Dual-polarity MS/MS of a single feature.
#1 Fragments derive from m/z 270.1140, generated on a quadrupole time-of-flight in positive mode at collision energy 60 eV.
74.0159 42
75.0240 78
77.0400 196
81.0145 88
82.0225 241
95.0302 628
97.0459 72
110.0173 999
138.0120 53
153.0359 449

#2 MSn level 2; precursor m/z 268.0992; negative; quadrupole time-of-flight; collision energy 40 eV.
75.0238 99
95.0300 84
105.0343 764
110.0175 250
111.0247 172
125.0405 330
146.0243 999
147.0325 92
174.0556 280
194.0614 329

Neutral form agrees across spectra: 269.1067 from 270.1140 as [M+H]+, 269.1065 from 268.0992 as [M-H]-.
Provide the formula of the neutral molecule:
C13H16FNO4
Write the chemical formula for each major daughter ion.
from the [M-H]- precursor, 146.0243 C8H4NO2-; 125.0405 C7H6FO-; 111.0247 C6H4FO-; 110.0175 C6H3FO-; 105.0343 C7H5O-
Putative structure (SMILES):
COc1ccc(C(=O)NC(C(=O)O)C(C)C)c(F)c1
